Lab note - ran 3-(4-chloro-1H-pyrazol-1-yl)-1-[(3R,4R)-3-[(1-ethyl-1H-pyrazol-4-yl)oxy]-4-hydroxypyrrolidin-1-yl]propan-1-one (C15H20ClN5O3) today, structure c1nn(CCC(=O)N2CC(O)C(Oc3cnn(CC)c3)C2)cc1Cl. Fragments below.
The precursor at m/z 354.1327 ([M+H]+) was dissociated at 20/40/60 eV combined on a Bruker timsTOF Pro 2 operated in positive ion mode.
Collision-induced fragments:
252.1347/100 (C12H18N3O3+); 157.0166/62 (C6H6ClN2O+); 198.1242/30 (C9H16N3O2+); 124.0761/18 (C7H10NO+); 354.1332/16 (C15H21ClN5O3+); 113.0714/14 (C5H9N2O+); 86.0606/8 (C4H8NO+); 68.0502/5 (C4H6N+); 85.0398/2 (C3H5N2O+); 180.1132/2 (C9H14N3O+)
